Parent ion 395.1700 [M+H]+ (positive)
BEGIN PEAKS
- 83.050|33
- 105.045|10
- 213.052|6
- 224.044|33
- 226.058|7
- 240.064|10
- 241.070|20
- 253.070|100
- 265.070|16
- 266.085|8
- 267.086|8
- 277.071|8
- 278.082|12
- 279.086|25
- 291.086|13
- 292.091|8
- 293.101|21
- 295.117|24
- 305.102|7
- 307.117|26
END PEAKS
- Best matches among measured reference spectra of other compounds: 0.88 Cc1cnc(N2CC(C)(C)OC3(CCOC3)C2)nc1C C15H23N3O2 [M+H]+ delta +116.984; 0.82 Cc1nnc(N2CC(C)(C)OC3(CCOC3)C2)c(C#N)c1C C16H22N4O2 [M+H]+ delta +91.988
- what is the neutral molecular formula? C19H21F3N4O2
- Give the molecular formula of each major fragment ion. 307.117 C15H14F3N4+, 295.117 C14H14F3N4+, 293.101 C14H12F3N4+, 279.086 C13H10F3N4+, 253.070 C11H8F3N4+, 241.070 C10H8F3N4+, 224.044 C10H5F3N3+, 83.050 C5H7O+
- Molecular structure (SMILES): CC1(C)CN(c2cc(C(F)(F)F)nc(-c3cccnc3)n2)CC2(CCOC2)O1
- Instrument: Bruker timsTOF Pro 2
- CE: 60 eV
- CCS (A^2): 193.6
